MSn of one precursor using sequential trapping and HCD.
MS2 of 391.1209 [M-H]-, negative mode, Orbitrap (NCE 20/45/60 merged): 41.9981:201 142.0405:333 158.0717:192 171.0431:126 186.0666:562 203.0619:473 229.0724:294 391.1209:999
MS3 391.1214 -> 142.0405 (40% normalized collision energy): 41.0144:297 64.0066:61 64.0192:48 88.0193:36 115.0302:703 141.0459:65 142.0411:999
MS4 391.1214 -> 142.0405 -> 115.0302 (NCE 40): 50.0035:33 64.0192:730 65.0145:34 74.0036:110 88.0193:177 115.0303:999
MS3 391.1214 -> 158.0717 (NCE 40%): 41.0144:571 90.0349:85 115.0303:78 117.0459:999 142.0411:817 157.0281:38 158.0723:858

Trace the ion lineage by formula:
C21H16FN4O3- -(C12H8FNO3)-> C9H8N3-
1. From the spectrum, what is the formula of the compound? C21H17FN4O3
2. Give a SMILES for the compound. CC1(c2cccc(-c3noc(C4CC4c4ccc(F)cc4)n3)c2)NC(=O)NC1=O
